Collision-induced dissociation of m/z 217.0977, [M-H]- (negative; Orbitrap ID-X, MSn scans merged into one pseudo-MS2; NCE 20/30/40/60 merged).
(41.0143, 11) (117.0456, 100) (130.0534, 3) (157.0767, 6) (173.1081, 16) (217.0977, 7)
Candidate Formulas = C7H15ClN6 (+1.4 ppm), C12H14N2O2 (-2.5 ppm), C7H14F4N2O (+3.4 ppm)
Formula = C12H14N2O2
Precursor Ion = C12H13N2O2-
Fragments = 173.1081 C11H13N2-, 157.0767 C10H9N2-, 117.0456 C7H5N2-
Groups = carboxylic acid, benzene ring, imidazole
Smiles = CC(C)C(C(=O)O)n1cnc2ccccc21
